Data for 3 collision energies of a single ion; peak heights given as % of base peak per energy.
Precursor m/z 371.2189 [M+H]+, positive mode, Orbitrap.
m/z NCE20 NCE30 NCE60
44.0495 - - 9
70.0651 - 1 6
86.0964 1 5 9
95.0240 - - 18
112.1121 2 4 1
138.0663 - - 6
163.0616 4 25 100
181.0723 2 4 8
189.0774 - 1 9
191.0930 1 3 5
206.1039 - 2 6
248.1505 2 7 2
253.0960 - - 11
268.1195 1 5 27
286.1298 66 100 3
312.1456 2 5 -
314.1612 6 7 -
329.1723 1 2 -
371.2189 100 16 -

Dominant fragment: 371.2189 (C19H27N6O2+) at low energy, 163.0616 (C7H7N4O+) at high energy.
Q: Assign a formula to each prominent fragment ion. 286.1298 C14H16N5O2+; 268.1195 C14H14N5O+; 163.0616 C7H7N4O+
Which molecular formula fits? C19H26N6O2
Structure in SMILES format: COc1ccc(NC(=O)c2cnc(N3CCN(C(C)C)CC3)nc2N)cc1
